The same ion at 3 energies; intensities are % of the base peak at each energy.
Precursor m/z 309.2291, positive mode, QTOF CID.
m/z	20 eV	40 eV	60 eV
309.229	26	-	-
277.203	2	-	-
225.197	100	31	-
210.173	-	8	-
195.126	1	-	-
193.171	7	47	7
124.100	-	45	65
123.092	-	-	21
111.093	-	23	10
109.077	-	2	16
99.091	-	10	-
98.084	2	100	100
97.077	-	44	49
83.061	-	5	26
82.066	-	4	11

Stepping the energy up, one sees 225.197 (C13H25N2O+) lose its lead to 98.084 (C5H10N2+).
Question: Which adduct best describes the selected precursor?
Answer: [M+H]+
Question: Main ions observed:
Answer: 225.197 C13H25N2O+, 193.171 C12H21N2+, 124.100 C7H12N2+, 123.092 C7H11N2+, 111.093 C6H11N2+, 109.077 C6H9N2+, 98.084 C5H10N2+, 97.077 C5H9N2+
Question: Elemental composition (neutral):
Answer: C16H28N4O2
Question: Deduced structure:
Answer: n1oc(C2CN(CC(OC)C3CCCC3)CCN2C)nc1C
Question: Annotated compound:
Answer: 4-(2-cyclopentyl-2-methoxyethyl)-1-methyl-2-(3-methyl-1,2,4-oxadiazol-5-yl)piperazine
